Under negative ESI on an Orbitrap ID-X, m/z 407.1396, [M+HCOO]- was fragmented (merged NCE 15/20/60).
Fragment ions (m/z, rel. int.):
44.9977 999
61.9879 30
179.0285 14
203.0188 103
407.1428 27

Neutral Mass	362.1413
Candidate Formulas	C17H22N4O3S (+0.4 ppm), C15H24FN2O5P (+2.0 ppm), C11H23N8O2PS (+3.2 ppm), C12H22F4N4O2S (+4.0 ppm), C10H19FN10O2S (+4.6 ppm); 48 CHNOPSFCl formulas within 5 ppm
Formula	C17H22N4O3S
Smiles	C(C)(=O)N1CCC(CNC(=O)NCc2csc(-c3ccco3)n2)CC1
